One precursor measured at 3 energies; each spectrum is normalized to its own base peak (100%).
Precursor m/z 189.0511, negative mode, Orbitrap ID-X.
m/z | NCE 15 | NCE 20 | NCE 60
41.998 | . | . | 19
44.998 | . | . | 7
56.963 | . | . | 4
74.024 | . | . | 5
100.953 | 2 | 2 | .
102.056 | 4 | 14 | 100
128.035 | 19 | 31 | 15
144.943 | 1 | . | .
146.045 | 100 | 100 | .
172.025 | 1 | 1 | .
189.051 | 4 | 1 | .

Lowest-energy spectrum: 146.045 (C5H8NO4-) on top. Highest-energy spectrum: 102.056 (C4H8NO2-) on top.
{"adduct": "[M-H]-", "formula": "C6H10N2O5", "smiles": "NC(=O)NC(CCC(=O)O)C(=O)O", "name": "Carglumic acid", "reported_from": "Homo sapiens, Caenorhabditis elegans"}
